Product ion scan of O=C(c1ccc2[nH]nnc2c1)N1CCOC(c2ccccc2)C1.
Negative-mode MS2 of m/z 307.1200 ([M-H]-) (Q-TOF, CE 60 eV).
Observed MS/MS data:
89.0269   100
90.0341   67
117.0331   59
88.0188   25
118.0296   9
115.0295   8
116.0502   7
132.0828   5
CCS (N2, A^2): 179.5
